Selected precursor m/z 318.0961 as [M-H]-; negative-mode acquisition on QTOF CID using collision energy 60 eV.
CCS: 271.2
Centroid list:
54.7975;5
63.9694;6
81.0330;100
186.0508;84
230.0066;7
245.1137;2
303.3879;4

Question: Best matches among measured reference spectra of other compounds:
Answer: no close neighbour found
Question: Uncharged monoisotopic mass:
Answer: 319.1031
Question: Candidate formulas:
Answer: C14H16F3NO4 (+0.7 ppm), C14H19F2NO3S (-6.3 ppm), C12H18FN3O4S (+9.9 ppm); 57 CHNOPSFCl formulas within 10 ppm
Question: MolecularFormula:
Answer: C14H16F3NO4
Question: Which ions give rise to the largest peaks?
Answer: 230.0066 C9H3F3NO3-, 81.0330 C5H5O-
Question: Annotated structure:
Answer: c1(C(C)C)ccoc1C(=O)N1CCC(C(=O)O)(C(F)(F)F)C1
